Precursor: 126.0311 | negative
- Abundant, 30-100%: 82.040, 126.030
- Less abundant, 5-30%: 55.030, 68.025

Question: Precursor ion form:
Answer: [M-H]-
Question: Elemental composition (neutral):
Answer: C4H5N3O2
Question: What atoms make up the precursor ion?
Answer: C4H4N3O2-
Question: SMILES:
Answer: O=C(O)Cn1cncn1
Question: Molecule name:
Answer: Azole-TP 1,2,4 triazole acetic acid
Question: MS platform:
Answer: Orbitrap ID-X
Question: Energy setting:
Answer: NCE 15/20/60 merged
